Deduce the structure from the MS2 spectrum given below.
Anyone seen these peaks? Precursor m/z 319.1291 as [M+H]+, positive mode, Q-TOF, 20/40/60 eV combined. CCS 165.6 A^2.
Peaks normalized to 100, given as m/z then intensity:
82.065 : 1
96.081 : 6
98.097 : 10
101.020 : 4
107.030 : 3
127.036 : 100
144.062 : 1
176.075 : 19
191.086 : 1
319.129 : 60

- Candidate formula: C14H20F2N2O2S
- In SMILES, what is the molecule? C(NC1CCN(S(C)(=O)=O)CC1C)c1ccc(F)cc1F
- So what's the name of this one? N-[(2,4-difluorophenyl)methyl]-1-methanesulfonyl-3-methylpiperidin-4-amine
